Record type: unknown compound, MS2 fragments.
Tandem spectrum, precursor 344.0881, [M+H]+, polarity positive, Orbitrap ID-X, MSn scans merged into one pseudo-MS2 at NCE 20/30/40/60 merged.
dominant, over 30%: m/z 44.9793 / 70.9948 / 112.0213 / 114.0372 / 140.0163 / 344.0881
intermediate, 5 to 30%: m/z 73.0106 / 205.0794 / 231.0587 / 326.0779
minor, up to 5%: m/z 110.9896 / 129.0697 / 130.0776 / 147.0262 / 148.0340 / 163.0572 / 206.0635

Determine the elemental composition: C17H17N3OS2. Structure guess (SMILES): Cc1sc(NC(=O)c2sc(C)nc2C)nc1-c1ccc(C)cc1.
